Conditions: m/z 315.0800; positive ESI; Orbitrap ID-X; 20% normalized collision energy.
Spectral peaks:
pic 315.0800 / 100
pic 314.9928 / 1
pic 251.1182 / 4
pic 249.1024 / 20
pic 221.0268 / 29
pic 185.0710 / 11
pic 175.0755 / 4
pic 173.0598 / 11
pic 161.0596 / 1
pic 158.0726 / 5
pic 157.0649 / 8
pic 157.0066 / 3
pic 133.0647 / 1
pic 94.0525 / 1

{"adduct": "[M+H]+", "formula": "C16H14N2O3S", "fragments": "221.0268 C11H9O3S+, 158.0726 C11H10O+, 157.0649 C11H9O+, 157.0066 C5H5N2O2S+", "smiles": "COc1ccc2cc(S(=O)(=O)Nc3ccccn3)ccc2c1"}
